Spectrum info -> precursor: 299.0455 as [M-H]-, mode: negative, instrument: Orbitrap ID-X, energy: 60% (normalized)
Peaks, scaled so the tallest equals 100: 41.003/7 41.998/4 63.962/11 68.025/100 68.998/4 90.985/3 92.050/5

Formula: C10H12N4O5S
Fragments: 68.998 C3HO2-, 68.025 C2H2N3-, 63.962 O2S-, 41.998 CNO-, 41.003 C2HO-
Diagnostic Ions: 41.998 = cyanate
Class: Amino acids, peptides, and analogues
Smiles: CC1(Cn2ccnn2)C(C(=O)O)N2C(=O)CC2S1(=O)=O
Name: Tazobactam
